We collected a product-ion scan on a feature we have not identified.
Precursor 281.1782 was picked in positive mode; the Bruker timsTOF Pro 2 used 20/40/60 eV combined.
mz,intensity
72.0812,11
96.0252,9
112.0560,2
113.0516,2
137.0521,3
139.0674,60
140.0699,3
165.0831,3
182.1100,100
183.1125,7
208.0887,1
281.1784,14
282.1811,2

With [M+H]+ as the ion type, we get M = 281.1782 - 1.0073 = 280.1709.
Within 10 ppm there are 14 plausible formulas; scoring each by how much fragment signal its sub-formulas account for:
C14H21FN4O +3.5 ppm, 95%
C17H20N4 +7.6 ppm, 55%
C7H18F2N10 +9.0 ppm, 59%
C9H24N6O2S +9.9 ppm, 92%
Anyone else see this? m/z 113.0516 fits C5H6FN2+ from C14H21FN4O but nothing from C9H24N6O2S.
best_formula=C14H21FN4O ppm_error=+3.5 rdbe=6
Assign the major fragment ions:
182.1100 C9H13FN3+, loss of C5H9NO
139.0674 C7H8FN2+, loss of C7H14N2O
96.0252 C5H3FN+, loss of C9H19N3O
72.0812 C4H10N+, loss of C10H12FN3O; valine immonium
Assign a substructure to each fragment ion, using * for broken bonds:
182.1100 *N1CCN(c2ccc(F)cn2)CC1
96.0252 *c1ccc(F)cn1
72.0812 *C(N)C(C)C
Solution: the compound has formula C14H21FN4O and SMILES CC(C)C(N)C(=O)N1CCN(c2ccc(F)cn2)CC1.
